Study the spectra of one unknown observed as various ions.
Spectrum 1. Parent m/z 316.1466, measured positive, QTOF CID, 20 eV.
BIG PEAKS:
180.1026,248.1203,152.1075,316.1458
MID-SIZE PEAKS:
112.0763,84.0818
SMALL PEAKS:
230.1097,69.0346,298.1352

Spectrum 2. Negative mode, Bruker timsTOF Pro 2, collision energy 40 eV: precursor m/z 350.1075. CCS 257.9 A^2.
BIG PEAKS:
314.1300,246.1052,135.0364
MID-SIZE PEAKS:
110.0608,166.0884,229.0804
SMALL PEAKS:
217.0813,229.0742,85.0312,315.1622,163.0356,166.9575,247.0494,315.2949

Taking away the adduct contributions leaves 315.1393 from 316.1466 as [M+H]+, 315.1381 from 350.1075 as [M+Cl]-.
State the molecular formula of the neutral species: C17H18FN3O2. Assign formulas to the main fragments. from the [M+Cl]- precursor, 314.1300 C17H17FN3O2-; 166.0884 C9H12NO2-; 135.0364 C7H4FN2-; 110.0608 C6H8NO-. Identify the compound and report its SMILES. N#Cc1cc(NC(=O)C2CCCN(C(=O)C3CC3)C2)ccc1F.
